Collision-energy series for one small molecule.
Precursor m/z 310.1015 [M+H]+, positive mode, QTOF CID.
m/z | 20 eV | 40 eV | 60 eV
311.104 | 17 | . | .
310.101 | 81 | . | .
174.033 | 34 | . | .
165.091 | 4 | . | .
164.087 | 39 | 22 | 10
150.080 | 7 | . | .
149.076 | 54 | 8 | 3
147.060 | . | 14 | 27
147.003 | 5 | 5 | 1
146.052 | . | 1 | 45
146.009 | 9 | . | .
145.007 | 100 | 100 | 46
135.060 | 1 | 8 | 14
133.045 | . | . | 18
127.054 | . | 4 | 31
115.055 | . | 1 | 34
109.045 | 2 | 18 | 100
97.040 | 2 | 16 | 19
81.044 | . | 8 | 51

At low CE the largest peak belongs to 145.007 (C4H5N2O2S+); by high CE, 109.045 (C7H6F+) is largest.
FRAGMENTS: 174.033 C5H8N3O2S+; 164.087 C10H11FN+; 149.076 C10H10F+; 147.060 C10H8F+; 146.052 C10H7F+; 145.007 C4H5N2O2S+; 135.060 C9H8F+; 133.045 C9H6F+
FORMULA: C14H16FN3O2S
SMILES: Cn1cc(S(=O)(=O)N2CCC(c3cccc(F)c3)C2)cn1
